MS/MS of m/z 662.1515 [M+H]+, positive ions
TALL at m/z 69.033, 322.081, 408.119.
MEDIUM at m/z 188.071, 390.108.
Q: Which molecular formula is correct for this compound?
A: C32H23ClF3N7O4
Q: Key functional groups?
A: amide, urea, benzene ring, pyridine, trifluoromethyl, aryl chloride
Q: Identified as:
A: EGFR-IN-8
Q: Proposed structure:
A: O=C(Nc1cccc(-c2nc(-c3ccc(NC(=O)c4cccnc4)cc3Cl)no2)c1)Nc1ccc(NC(=O)C2CC2)c(C(F)(F)F)c1
Q: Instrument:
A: Orbitrap ID-X
Q: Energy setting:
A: NCE 20
